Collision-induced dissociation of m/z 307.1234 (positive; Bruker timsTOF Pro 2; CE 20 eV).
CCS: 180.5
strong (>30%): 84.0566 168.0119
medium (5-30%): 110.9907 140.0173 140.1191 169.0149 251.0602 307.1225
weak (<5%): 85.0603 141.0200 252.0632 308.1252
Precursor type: [M+H]+
Give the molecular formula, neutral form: C14H18N4O2S
Elucidated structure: C(C)(C)(C)n1cc(NC(=O)CNC(=O)c2ccsc2)cn1
